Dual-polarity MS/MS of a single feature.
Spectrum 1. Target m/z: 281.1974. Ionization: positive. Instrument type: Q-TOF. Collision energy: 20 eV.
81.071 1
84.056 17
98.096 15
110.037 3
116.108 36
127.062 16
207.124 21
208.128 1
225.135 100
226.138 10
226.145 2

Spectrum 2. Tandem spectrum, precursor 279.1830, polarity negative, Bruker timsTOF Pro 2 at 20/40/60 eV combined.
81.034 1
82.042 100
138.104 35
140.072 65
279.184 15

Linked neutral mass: 280.1901 from 281.1974 as [M+H]+, 280.1903 from 279.1830 as [M-H]-
Formula	C14H24N4O2
Fragments	from the [M-H]- precursor, 140.072 C7H10NO2-; 138.104 C7H12N3-; 82.042 C3H4N3-
Smiles	C1CCC(O)C(NC(=O)Nc2ccnn2C(C)(C)C)C1
